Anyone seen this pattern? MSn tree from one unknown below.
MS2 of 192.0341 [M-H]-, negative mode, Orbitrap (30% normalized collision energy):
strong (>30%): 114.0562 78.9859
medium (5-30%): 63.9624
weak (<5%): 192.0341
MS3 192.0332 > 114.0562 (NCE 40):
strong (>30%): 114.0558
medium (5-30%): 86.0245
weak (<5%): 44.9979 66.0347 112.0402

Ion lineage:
C6H10NO4S- -(CH2O2S)-> C5H8NO2-
1. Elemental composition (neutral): C6H11NO4S
2. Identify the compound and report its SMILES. CS(=O)(=O)N1CCCC1C(=O)O
